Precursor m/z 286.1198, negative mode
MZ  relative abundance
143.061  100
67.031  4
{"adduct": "[M-H]-", "neutral_mass": "287.1270", "formula": "C15H17N3O3", "precursor_ion": "C15H16N3O3-", "smiles": "CC(C)C(NC(=O)c1ccc(-n2ccnc2)cc1)C(=O)O", "instrument": "Bruker timsTOF Pro 2", "collision_energy": "40 eV", "ccs": "175.6"}
